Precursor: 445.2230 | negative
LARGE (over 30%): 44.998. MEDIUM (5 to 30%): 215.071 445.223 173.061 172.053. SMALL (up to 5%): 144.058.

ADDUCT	[M+HCOO]-
FORMULA	C24H32O5
NP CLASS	Terpenoids; Steroids; Bufadienolides
GROUPS	alcohol, epoxide, steroid-type tetracycle
SMILES	CC12CCC(O)CC1CCC1C2CCC2(C)C(c3ccc(=O)oc3)C(O)C3OC132
NAME	Desacetylcinobufagin
REPORTED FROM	Bufo bufo, Bufo gargarizans
INSTRUMENT	Orbitrap ID-X, MSn scans merged into one pseudo-MS2
COLLISION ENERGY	NCE 15/20/40/60 merged
